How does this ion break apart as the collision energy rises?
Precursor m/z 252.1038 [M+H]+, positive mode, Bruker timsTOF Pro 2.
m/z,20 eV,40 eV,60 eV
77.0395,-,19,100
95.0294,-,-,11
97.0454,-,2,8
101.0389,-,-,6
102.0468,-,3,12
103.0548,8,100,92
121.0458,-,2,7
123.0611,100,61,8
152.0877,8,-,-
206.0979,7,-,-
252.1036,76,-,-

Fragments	123.0611 C8H8F+, 103.0548 C8H7+, 102.0468 C8H6+, 95.0294 C6H4F+
Formula	C13H14FNO3
Smiles	O=C(O)C1CC(=O)N(CCc2ccc(F)cc2)C1
